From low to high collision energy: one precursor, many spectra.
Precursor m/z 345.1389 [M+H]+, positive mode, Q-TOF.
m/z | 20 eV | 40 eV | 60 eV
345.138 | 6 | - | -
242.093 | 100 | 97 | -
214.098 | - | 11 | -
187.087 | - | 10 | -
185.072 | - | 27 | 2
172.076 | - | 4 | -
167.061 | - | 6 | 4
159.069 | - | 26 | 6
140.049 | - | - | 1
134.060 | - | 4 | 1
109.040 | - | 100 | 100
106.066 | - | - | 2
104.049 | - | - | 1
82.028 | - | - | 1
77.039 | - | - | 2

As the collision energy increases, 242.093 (C13H12N3O2+) gives way to 109.040 (C5H5N2O+) as the dominant ion.
{"fragments": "242.093 C13H12N3O2+, 214.098 C12H12N3O+, 185.072 C11H9N2O+, 109.040 C5H5N2O+", "formula": "C17H20N4O2S", "smiles": "Cc1ccc(C(=O)N2CCSCC2)cc1NC(=O)c1cnn(C)c1", "name": "1-methyl-N-[2-methyl-5-(thiomorpholine-4-carbonyl)phenyl]-1H-pyrazole-4-carboxamide"}
